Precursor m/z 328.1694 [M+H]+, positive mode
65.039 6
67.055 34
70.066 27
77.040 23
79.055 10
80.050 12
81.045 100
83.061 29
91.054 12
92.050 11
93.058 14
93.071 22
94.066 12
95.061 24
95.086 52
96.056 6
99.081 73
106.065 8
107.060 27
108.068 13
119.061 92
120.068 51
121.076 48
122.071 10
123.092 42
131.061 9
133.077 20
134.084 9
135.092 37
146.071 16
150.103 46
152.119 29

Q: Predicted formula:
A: C15H25N3O3S
Q: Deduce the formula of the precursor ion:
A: C15H26N3O3S+
Q: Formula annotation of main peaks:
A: 120.068 C7H8N2+; 119.061 C7H7N2+; 99.081 C6H11O+; 95.086 C7H11+; 81.045 C4H5N2+
Q: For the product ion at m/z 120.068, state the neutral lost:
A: C8H18NO3S
Q: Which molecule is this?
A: 1-[(3,3-dimethyloxolan-2-yl)methanesulfonyl]-3-(1H-pyrazol-5-yl)piperidine
Q: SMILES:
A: CC1(C)CCOC1CS(=O)(=O)N1CCCC(c2ccn[nH]2)C1
Q: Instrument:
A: Bruker timsTOF Pro 2
Q: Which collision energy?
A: 60 eV
Q: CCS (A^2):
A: 177.5
